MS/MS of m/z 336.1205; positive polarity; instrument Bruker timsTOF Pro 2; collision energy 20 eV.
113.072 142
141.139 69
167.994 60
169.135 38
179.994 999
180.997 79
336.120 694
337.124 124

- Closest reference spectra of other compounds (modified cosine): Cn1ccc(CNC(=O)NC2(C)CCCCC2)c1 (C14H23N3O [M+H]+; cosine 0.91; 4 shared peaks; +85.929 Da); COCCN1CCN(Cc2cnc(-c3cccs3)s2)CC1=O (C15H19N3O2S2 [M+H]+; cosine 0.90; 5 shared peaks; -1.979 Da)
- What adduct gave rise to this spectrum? [M+H]+
- Possible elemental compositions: C11H24F2NO4PS (+0.2 ppm), C16H21N3OS2 (+1.8 ppm), C13H17ClF3N5 (+2.3 ppm), C24H14FN (+6.6 ppm), C10H17F4N3O5 (+8.3 ppm); 66 CHNOPSFCl formulas within 10 ppm
- Which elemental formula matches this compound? C16H21N3OS2
- Peak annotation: 179.994 C8H6NS2+; 141.139 C8H17N2+; 113.072 C5H9N2O+
- Detected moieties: lactam; tertiary amine; piperazine; thiophene; thiazole
- Annotated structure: CC(C)CC1C(=O)NCCN1Cc1cnc(-c2cccs2)s1
